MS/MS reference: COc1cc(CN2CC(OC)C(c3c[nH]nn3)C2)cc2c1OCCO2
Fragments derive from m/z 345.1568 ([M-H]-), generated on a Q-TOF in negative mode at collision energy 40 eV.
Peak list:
[345.1578 100]
[242.0701 20]
[241.0621 29]
[215.0580 26]
[165.0779 44]
[148.0405 18] "C8H6NO2-"
[135.0663 75]
[134.0596 21]
[133.0523 43] "C6H5N4-"
[132.0239 18] "C8H4O2-"
[108.0554 50]
[107.0482 44]
CCS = 187.2
